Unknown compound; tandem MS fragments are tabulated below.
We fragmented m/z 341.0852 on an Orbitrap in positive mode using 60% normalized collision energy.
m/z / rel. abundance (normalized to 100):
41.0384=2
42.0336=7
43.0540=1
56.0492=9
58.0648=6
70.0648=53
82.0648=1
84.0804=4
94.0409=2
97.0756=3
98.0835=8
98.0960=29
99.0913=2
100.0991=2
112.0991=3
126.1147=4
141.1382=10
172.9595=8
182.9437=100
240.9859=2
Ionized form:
[M+H]+
Give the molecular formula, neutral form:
C15H21BrN2O2
Annotated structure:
CC(CN1CCN(C)CC1)OC(=O)c1cccc(Br)c1
Give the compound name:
1-(4-methylpiperazin-1-yl)propan-2-yl 3-bromobenzoate
